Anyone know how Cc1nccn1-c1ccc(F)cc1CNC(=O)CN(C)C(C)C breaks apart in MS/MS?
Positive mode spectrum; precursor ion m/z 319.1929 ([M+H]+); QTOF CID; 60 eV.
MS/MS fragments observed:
189.0828	13
187.0671	13
175.0675	63
148.0567	100
128.0501	21
121.0456	38
101.0395	15
86.0969	13
Collision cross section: 174.7
